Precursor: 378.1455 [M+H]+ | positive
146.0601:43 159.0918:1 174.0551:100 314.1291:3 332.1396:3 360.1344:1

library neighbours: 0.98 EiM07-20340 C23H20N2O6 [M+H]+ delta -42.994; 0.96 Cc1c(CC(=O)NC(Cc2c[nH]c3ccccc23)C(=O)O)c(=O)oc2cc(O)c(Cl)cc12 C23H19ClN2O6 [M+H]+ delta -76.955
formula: C21H19N3O4
precursor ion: C21H20N3O4+
class: Organic acids and derivatives > Carboxylic acids and derivatives > Amino acids, peptides, and analogues
smiles: C(C(=O)NC(Cc1c[nH]c2ccccc12)C(=O)O)N1Cc2ccccc2C1=O
instrument: Orbitrap ID-X
collision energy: 20% (normalized)
